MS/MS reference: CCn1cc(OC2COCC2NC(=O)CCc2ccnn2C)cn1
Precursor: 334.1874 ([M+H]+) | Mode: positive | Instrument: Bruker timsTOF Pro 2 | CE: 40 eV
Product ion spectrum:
(95.061,999) C5H7N2+,(109.076,431) C6H9N2+,(113.071,320) C5H9N2O+,(125.071,155) C6H9N2O+,(137.071,543) C7H9N2O+,(181.098,178) C9H13N2O2+,(198.125,220) C9H16N3O2+,(206.130,57) C11H16N3O+
Collision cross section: 172.2
